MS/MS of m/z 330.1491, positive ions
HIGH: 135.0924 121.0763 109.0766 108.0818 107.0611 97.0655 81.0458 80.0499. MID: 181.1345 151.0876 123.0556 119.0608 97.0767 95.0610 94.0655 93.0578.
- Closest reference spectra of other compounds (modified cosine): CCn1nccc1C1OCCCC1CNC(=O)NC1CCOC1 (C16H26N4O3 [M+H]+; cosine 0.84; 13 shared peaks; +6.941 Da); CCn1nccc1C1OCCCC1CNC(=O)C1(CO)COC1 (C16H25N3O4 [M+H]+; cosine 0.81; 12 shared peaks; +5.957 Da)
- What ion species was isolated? [M+H]+
- What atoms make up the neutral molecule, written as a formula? C14H23N3O4S
- Connectivity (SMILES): CCn1nccc1C1OCCCC1CNS(=O)(=O)C1COC1
- Any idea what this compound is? N-{[(2R,3S)-2-(1-ethyl-1H-pyrazol-5-yl)oxan-3-yl]methyl}oxetane-3-sulfonamide
- Instrument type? Bruker timsTOF Pro 2
- Collision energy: 60 eV
- CCS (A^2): 170.6
